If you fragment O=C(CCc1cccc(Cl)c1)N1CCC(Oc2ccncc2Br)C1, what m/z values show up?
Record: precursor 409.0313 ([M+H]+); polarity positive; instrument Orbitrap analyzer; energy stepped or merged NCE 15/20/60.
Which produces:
      Ion m/z INTENSITY (%)    assignment
       70.065         100.0        C4H8N+
       95.036           2.3
      139.031           4.9       C8H8Cl+
      173.955          63.5     C5H5BrNO+
      236.084          26.9   C13H15ClNO+
      409.031          31.9 C18H19BrClN2O2+
